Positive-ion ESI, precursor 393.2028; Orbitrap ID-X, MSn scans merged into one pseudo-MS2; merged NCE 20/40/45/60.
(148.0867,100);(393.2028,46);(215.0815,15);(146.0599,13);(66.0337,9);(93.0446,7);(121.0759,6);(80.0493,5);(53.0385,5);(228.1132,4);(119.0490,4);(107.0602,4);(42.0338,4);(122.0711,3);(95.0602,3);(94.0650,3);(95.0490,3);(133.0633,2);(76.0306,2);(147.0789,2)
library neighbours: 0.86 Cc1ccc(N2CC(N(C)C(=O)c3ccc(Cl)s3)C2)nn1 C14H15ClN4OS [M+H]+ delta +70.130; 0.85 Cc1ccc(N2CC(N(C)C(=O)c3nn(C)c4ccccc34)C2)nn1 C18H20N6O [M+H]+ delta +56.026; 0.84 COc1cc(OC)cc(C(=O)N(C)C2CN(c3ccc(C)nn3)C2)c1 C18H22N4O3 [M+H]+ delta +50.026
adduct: [M+H]+
candidate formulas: C11H30F2N8OS2 (+0.8 ppm), C21H24N6O2 (-1.4 ppm), C21H26F6 (+4.2 ppm), C17H33Cl2F3N2 (-4.5 ppm), C20H28F4O3 (-4.9 ppm); 49 CHNOPSFCl formulas within 5 ppm
formula: C21H24N6O2
rdbe: 13
smiles: n1nc(C)ccc1N1CC(N(C)C(=O)c2cc(-c3cccc(OC)c3)nn2C)C1
